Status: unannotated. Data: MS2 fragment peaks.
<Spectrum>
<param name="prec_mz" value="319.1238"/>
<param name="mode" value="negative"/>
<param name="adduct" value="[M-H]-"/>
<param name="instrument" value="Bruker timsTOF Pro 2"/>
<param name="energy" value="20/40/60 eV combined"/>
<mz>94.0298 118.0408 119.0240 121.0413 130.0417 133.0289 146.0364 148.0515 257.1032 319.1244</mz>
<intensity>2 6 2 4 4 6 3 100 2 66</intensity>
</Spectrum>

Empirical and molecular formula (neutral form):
C15H20N4O2S
Unsaturation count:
8
functional_groups:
amide, thioether, pyridine, imidazole
Report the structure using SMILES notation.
CCSC1CCCC1NC(=O)c1cc(=O)[nH]c2ncn(C)c12
